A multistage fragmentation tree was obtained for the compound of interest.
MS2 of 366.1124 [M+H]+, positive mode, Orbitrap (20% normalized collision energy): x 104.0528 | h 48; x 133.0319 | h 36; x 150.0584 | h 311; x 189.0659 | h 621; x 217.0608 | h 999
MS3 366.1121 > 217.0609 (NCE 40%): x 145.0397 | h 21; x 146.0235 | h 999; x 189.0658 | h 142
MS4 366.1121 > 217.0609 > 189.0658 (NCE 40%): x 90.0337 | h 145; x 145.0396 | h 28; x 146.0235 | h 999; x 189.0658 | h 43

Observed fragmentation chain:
C16H20N3O5S+ -(C5H11NO2S)-> C11H9N2O3+ -(CO)-> C10H9N2O2+
{"formula": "C16H19N3O5S", "class": "Organic acids and derivatives / Carboxylic acids and derivatives", "name": "EiM07-17664", "smiles": "CSCCC(NC(=O)C(C)n1c(=O)[nH]c2ccccc2c1=O)C(=O)O"}
